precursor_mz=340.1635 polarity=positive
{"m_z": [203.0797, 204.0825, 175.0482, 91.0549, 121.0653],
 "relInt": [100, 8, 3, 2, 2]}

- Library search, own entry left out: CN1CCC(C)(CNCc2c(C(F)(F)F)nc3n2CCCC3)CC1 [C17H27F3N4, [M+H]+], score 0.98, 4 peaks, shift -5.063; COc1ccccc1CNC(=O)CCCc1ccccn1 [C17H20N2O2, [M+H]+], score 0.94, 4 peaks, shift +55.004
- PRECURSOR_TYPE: [M+H]+
- Neutral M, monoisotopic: 339.1558
- What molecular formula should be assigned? C17H20F3N3O
- Ion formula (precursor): C17H21F3N3O+
- Translate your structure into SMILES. FC(F)(F)c1nc2n(c1CNCc1ccccc1OC)CCCC2
- MS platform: Bruker timsTOF Pro 2
- Collision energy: 40 eV
- CCS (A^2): 175.7
